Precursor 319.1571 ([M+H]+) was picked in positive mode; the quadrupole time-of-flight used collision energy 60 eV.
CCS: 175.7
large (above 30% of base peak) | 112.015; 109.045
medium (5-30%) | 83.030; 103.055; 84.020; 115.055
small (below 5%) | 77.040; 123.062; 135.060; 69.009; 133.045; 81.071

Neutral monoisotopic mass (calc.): 318.1492. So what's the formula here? C16H19FN4O2. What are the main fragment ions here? 135.060 C9H8F+; 123.062 C8H8F+; 115.055 C9H7+; 112.015 C3H2N3O2+; 109.045 C7H6F+; 84.020 C2H2N3O+. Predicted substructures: amide, benzene ring, aryl fluoride. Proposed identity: N-{[1-(3-fluorophenyl)cyclohexyl]methyl}-5-oxo-2,5-dihydro-1H-1,2,4-triazole-3-carboxamide. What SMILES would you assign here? O=C(NCC1(c2cccc(F)c2)CCCCC1)c1nc(=O)[nH][nH]1.
